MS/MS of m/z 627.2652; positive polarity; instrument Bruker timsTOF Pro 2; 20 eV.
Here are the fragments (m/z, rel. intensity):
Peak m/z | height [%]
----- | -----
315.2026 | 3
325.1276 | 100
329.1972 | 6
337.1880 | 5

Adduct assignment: [2M+Na]+
Neutral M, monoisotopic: 302.1379
Chemical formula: C15H18N4O3
Write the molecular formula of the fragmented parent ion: C30H36N8NaO6+
Assign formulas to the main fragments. 325.1276 C15H18N4NaO3+
Ring/double-bond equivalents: 9
